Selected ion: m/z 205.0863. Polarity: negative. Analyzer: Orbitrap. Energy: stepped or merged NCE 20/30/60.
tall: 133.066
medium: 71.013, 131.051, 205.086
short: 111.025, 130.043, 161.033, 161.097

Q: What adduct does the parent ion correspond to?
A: [M-H]-
Q: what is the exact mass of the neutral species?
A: 206.0943
Q: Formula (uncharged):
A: C12H14O3
Q: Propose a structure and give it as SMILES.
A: CC(Oc1ccc2c(c1)CCC2)C(=O)O
